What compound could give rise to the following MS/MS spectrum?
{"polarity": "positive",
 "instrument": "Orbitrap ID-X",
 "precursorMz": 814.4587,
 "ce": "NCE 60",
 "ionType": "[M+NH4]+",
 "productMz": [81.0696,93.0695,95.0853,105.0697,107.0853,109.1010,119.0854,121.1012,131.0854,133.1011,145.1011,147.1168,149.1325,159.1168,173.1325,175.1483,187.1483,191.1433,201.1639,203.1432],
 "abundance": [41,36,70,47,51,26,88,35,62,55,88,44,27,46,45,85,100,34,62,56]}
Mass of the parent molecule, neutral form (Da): 796.4245. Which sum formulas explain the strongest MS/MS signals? 187.1483 C14H19+; 175.1483 C13H19+; 145.1011 C11H13+; 119.0854 C9H11+; 95.0853 C7H11+. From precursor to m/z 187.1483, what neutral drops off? C27H49NO15. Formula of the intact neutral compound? C41H64O15. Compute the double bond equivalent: 10. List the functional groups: carboxylic acid; ester; alcohol; glycoside. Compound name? Dianchinenoside B. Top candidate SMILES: CC1(C)CCC2(C(=O)OC3OC(CO)C(O)C(O)C3O)C(O)CC3(C)C(=CCC4C5(C)CCC(OC6OCC(O)C(O)C6O)C(C)(C(=O)O)C5CCC43C)C2C1. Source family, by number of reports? Caryophyllaceae.
